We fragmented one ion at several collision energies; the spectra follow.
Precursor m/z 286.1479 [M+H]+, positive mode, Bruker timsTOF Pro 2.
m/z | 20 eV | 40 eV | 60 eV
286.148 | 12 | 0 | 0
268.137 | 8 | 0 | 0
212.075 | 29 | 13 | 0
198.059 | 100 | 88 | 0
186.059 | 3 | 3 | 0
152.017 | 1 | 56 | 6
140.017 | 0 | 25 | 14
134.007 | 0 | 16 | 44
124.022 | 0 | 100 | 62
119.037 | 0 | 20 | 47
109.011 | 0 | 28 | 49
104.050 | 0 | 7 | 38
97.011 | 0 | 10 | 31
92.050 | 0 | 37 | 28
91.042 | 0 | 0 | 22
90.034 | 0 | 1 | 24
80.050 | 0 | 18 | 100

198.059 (C9H12NO2S+) rules the low-energy spectrum, and 80.050 (C5H6N+) rules the high-energy one.
1. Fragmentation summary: 212.075 C10H14NO2S+, 198.059 C9H12NO2S+, 152.017 C7H6NOS+, 140.017 C6H6NOS+, 134.007 C7H4NS+, 124.022 C6H6NS+, 109.011 C6H5S+, 104.050 C7H6N+
2. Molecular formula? C14H23NO3S
3. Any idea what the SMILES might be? C(O)(CNc1ccccc1S(=O)(=O)CC)C(C)(C)C
4. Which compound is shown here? 1-{[2-(ethanesulfonyl)phenyl]amino}-3,3-dimethylbutan-2-ol
